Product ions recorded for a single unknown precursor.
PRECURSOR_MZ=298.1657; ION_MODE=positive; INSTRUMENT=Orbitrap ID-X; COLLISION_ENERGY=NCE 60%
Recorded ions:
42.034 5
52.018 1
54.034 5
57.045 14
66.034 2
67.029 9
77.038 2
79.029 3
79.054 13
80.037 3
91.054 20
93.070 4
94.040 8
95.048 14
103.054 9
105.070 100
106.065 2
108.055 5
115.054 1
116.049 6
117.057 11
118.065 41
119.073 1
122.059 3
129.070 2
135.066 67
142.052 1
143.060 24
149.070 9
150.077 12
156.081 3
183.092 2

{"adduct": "[M+H]+", "neutral_mass": "297.1590", "precursor_ion": "C16H20N5O+", "fragments": "135.066 C6H7N4+, 118.065 C8H8N+, 105.070 C8H9+", "diagnostic_ions": "91.054 = benzyl/tropylium", "formula": "C16H19N5O", "rdbe": "10", "groups": "aniline nitrogen, benzene ring", "smiles": "C(OCC)c1ccccc1CNc1ccc2nc(C)nn2n1"}
